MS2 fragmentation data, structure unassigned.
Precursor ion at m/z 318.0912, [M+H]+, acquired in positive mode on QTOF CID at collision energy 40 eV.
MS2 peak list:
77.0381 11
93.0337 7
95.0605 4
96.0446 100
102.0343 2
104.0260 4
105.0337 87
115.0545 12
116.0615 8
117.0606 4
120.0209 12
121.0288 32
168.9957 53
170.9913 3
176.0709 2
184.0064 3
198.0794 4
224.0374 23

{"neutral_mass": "317.0834", "diagnostic_ions": "105.0337 = benzoyl, 77.0381 = phenyl", "formula": "C15H15N3O3S", "rdbe": "10", "smiles": "C=CCNS(=O)(=O)c1cccc(C(=O)Nc2ccncc2)c1", "name": "3-[(prop-2-en-1-yl)sulfamoyl]-N-(pyridin-4-yl)benzamide"}
